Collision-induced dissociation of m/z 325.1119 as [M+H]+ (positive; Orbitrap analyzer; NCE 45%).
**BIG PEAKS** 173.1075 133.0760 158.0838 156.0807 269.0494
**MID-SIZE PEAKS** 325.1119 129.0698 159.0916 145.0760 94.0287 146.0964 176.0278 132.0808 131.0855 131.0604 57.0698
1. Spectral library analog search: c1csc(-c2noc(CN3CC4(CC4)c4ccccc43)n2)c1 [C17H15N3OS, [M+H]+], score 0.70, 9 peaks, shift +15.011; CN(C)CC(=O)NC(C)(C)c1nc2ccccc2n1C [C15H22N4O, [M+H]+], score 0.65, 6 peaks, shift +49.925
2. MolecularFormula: C17H16N4OS
3. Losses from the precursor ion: C4H8 (butene) to 269.0494
4. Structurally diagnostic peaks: 57.0698 = butyl cation
5. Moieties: benzene ring, furan
6. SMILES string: CC(C)(C)c1ccc(-c2nn3c(-c4ccco4)nnc3s2)cc1
